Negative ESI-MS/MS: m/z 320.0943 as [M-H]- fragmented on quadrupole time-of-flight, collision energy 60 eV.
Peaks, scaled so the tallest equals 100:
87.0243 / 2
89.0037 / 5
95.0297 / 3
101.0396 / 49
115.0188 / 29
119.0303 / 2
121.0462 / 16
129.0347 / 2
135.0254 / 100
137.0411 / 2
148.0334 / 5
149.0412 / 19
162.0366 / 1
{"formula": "C16H16FNO5", "smiles": "O=C(O)CN(C(=O)c1cc2cc(F)ccc2o1)C1CCOCC1"}
